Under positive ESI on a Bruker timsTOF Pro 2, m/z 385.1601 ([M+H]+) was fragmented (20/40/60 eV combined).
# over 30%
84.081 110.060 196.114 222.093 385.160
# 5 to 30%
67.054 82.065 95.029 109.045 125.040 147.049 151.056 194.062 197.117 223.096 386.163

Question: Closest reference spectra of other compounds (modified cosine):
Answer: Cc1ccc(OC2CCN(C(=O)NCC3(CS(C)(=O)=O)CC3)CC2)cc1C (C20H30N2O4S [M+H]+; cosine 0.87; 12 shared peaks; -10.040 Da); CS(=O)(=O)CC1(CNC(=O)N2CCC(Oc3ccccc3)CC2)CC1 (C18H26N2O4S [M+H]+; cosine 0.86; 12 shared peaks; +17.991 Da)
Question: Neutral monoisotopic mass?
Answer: 384.1519
Question: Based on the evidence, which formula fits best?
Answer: C18H25FN2O4S
Question: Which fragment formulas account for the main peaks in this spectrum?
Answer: 222.093 C12H13FNO2+; 196.114 C11H15FNO+; 194.062 C10H9FNO2+; 151.056 C9H8FO+; 125.040 C7H6FO+; 110.060 C6H8NO+; 95.029 C6H4F+; 84.081 C5H10N+
Question: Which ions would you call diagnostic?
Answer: 109.045 = fluorobenzyl; 84.081 = tetrahydropyridinium (piperidine type)
Question: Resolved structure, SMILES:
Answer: c1cc(F)ccc1OC1CCN(C(=O)NCC2(CS(C)(=O)=O)CC2)CC1
